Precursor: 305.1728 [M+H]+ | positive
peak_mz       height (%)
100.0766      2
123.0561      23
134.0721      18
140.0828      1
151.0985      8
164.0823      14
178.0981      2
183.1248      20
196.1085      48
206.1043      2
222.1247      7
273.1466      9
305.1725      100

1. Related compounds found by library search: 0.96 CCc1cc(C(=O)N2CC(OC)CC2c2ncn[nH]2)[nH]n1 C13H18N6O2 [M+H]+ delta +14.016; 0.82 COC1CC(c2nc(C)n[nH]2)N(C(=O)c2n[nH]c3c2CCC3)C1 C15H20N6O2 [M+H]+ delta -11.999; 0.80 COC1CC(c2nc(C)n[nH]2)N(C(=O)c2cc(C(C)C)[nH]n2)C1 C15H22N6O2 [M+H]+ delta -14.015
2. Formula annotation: C14H20N6O2
3. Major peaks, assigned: 196.1085 C9H14N3O2+; 183.1248 C8H15N4O+; 164.0823 C8H10N3O+; 134.0721 C7H8N3+; 123.0561 C6H7N2O+
4. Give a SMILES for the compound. c1(C(=O)N2CC(OC)CC2c2nc(C)n[nH]2)cc(CC)n[nH]1
5. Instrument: Bruker timsTOF Pro 2
6. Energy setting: 20 eV
7. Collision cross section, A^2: 173.7
